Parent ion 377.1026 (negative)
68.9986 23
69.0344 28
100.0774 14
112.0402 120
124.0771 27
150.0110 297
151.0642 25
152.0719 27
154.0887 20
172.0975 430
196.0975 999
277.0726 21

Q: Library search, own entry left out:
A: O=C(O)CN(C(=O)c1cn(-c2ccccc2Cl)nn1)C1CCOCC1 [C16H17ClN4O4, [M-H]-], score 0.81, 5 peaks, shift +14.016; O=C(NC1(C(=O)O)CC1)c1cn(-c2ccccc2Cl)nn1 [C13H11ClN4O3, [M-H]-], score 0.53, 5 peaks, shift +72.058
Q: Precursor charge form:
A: [M-H]-
Q: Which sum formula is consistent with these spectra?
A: C17H19ClN4O4
Q: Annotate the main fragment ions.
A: 172.0975 C8H14NO3-, 112.0402 C5H6NO2-
Q: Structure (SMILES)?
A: O=C(O)CCN(CC1CCCO1)C(=O)c1cn(-c2ccccc2Cl)nn1
Q: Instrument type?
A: Bruker timsTOF Pro 2
Q: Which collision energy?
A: 40 eV
Q: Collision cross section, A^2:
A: 198.4
